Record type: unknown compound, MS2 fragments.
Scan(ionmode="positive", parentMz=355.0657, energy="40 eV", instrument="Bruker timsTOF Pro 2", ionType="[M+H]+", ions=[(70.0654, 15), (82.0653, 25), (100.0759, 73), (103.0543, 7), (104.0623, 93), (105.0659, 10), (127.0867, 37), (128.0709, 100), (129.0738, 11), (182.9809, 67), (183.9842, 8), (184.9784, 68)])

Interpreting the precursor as [M+H]+ gives M = 355.0657 - 1.0073, i.e. 354.0584 Da.
Elemental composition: C15H19BrN2O3, +1.5 ppm, RDBE 7.
Interpreting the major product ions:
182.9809 C8H8Br+, loss of C7H12N2O3
128.0709 C6H10NO2+, loss of C9H10BrNO
127.0867 C6H11N2O+, loss of C9H9BrO2
104.0623 C8H8+, loss of C7H12BrN2O3
100.0759 C5H10NO+, loss of C10H10BrNO2
Fragment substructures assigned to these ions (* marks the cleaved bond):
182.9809 *C(C)c1ccc(Br)cc1
128.0709 *CN1CCCC1C(=O)O
127.0867 *NC(=O)CN1CCCC1*
104.0623 *c1ccc(C(*)C)cc1
These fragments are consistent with 1-({[1-(4-bromophenyl)ethyl]carbamoyl}methyl)pyrrolidine-2-carboxylic acid, C15H19BrN2O3 (CC(NC(=O)CN1CCCC1C(=O)O)c1ccc(Br)cc1).
